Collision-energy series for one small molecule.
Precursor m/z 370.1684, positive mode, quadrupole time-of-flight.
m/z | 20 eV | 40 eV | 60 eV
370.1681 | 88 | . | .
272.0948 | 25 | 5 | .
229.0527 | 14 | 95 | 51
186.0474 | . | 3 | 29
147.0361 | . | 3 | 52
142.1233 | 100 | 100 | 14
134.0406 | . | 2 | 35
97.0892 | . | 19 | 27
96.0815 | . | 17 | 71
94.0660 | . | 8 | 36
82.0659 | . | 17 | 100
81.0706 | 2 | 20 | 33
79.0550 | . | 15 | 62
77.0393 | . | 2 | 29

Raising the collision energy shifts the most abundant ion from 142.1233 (C8H16NO+) to 82.0659 (C5H8N+).
adduct	[M+H]+
formula	C19H20FN5O2
name	N-[1-(4-cyano-2-fluorophenyl)-1H-pyrazol-3-yl]-2-cyclopropyl-2-methylmorpholine-4-carboxamide
smiles	CC1(C2CC2)CN(C(=O)Nc2ccn(-c3ccc(C#N)cc3F)n2)CCO1
